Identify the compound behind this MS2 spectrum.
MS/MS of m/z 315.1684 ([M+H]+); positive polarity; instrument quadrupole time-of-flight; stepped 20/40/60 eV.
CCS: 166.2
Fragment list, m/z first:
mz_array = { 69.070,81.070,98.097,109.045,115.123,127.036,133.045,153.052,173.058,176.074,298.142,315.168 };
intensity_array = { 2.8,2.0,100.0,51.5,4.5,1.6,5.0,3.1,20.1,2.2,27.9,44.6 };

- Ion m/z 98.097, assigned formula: C6H12N+
- Formula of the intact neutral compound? C16H21F3N2O
- Present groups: amide, primary amine, benzene ring, piperidine, trifluoromethyl
- Candidate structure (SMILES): CC1CC(N)CCN1C(=O)CC(c1ccccc1)C(F)(F)F
